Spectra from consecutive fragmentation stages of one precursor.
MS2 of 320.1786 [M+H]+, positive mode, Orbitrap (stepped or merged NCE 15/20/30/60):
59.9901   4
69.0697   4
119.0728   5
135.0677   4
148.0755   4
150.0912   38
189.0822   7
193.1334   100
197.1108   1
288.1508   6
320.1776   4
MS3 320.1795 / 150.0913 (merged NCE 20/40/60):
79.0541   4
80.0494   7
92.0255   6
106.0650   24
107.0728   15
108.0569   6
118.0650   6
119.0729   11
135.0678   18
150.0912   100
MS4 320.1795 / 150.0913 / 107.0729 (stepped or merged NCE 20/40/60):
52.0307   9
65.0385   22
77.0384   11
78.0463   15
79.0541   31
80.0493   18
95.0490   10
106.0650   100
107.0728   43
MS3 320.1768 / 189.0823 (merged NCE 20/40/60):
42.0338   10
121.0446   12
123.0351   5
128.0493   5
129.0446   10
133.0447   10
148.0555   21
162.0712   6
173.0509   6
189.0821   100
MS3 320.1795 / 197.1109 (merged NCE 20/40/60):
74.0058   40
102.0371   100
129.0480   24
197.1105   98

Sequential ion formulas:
C17H26N3OS+, minus C8H14N2S gives C9H12NO+, minus C2H3O gives C7H9N+
C17H26N3OS+, minus C7H9NO gives C10H17N2S+
FORMULA: C17H25N3OS
SMILES: C1CCC(NC(=S)N2CCN(c3cccc(OC)c3)CC2)C1
NAME: N-cyclopentyl-4-(3-methoxyphenyl)piperazine-1-carbothioamide
